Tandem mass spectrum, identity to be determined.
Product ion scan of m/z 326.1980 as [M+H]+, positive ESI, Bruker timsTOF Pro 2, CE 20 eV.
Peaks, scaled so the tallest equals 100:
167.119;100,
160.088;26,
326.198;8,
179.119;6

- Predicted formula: C18H23N5O
- Key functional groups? nitrile; pyridine; pyrazole
- Output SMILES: Cc1cc(C)c(C#N)c(NCC2CCCOC2c2ccnn2C)n1
